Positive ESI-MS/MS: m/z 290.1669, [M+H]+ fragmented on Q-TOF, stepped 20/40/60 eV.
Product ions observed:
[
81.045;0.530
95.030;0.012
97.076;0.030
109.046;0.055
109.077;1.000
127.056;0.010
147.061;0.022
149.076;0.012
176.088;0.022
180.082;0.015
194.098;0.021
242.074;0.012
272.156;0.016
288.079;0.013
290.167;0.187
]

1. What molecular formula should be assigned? C16H20FN3O
2. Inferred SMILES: CCn1nccc1CN1CC(O)CC1c1ccc(F)cc1
